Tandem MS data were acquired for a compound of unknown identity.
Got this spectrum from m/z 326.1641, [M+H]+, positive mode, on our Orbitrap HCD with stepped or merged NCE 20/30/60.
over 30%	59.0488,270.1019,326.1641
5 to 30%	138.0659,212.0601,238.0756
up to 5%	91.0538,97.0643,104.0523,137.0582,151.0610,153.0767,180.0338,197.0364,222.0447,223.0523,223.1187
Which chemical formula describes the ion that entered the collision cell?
C14H24N5O2S+
Interpreted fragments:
270.1019 C10H16N5O2S+; 238.0756 C9H12N5OS+; 212.0601 C7H10N5OS+; 59.0488 C3H7O+
The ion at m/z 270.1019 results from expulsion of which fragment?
C4H8
Top-ranked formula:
C14H23N5O2S
Propose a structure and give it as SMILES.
CCC(C)Sc1nnc(-c2cn(C)nc2OC)n1CCOC
